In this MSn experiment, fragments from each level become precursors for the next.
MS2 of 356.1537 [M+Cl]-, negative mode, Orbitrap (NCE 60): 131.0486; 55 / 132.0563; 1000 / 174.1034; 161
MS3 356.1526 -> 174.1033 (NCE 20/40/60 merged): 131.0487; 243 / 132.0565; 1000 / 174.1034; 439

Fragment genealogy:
C20H23ClN3O- -(C10H11ClO)-> C10H12N3-
MolecularFormula: C20H23N3O. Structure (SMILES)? C=CCc1cccc(CNc2nc3ccccc3n2CCC)c1O.
